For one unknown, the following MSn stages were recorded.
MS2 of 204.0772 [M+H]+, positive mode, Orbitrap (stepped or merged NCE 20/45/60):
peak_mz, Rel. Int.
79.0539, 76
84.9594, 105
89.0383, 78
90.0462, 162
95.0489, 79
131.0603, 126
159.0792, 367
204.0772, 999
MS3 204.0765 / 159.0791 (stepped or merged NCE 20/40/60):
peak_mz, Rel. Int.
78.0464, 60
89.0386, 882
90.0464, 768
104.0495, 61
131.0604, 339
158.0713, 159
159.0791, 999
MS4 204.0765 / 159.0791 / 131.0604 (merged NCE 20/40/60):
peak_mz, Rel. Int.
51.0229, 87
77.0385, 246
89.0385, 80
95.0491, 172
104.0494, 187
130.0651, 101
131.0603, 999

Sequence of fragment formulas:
C10H10N3O2+, minus CHO2 gives C9H9N3+, minus CH2N gives C8H7N2+
{"formula": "C10H9N3O2", "smiles": "O=C(O)Cc1ccc(-n2cnnc2)cc1"}
